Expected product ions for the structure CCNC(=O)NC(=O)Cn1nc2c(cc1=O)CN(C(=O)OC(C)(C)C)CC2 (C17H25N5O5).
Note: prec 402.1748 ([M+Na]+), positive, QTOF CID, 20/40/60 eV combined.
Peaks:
Mz 137.093 | I 4.7
Mz 180.076 | I 5.3 | assignment C8H10N3O2+
Mz 180.100 | I 4.1 | assignment C8H15NNaO2+
Mz 208.070 | I 10.1
Mz 214.058 | I 7.9 | assignment C9H9N3NaO2+
Mz 236.065 | I 14.5
Mz 258.049 | I 59.5 | assignment C10H9N3NaO4+
Mz 275.079 | I 6.4
Mz 301.048 | I 16.6
Mz 301.058 | I 26.6
Mz 314.105 | I 7.1
Mz 314.112 | I 53.9 | assignment C14H17N3NaO4+
Mz 346.112 | I 100.0 | assignment C13H17N5NaO5+
Mz 357.102 | I 14.9 | assignment C14H16N5NaO5+
Mz 357.115 | I 72.1 | assignment C15H18N4NaO5+
Mz 402.176 | I 78.8 | assignment C17H25N5NaO5+
CCS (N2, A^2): 206.0
